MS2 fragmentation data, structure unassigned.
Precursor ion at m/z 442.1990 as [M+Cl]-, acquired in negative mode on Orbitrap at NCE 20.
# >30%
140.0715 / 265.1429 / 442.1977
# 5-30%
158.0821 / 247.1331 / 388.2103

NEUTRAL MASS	407.2308
FRAGMENTS	265.1429 C15H21O4-, 158.0821 C7H12NO3-, 140.0715 C7H10NO2-
FORMULA	C22H33NO6
NP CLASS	Terpenoids > Sesquiterpenoids > Drimane sesquiterpenoids
GROUPS	ester, lactone, amide, alcohol
SMILES	CC(=O)NC(C(=O)OC1CCC(C)(C)C2CC=C3C(=O)OCC3(O)C12C)C(C)C
NAME	Berkedrimane B
REPORTED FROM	Penicillium solitum
